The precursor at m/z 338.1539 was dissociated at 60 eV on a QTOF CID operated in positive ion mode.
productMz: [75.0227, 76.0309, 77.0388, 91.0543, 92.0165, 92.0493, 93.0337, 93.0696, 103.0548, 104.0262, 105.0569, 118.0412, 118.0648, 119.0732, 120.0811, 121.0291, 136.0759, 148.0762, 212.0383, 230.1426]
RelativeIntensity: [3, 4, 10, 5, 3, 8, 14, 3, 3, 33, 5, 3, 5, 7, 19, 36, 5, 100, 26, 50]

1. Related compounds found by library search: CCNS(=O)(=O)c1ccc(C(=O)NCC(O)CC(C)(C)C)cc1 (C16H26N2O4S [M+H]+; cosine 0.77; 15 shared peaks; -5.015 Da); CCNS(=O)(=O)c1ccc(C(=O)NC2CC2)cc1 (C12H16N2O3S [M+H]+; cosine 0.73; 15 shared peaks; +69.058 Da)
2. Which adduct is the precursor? [M+H]+
3. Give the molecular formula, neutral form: C16H23N3O3S
4. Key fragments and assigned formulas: 230.1426 C14H18N2O+, 212.0383 C9H10NO3S+, 148.0762 C9H10NO+, 120.0811 C8H10N+, 119.0732 C8H9N+, 93.0337 C6H5O+, 92.0493 C6H6N+, 77.0388 C6H5+
5. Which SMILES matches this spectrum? CCNS(=O)(=O)c1ccc(C(=O)N2CC3CN(C)CC3C2)cc1
6. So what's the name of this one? 4-[(3aR,6aS)-5-methyl-octahydropyrrolo[3,4-c]pyrrole-2-carbonyl]-N-ethylbenzene-1-sulfonamide
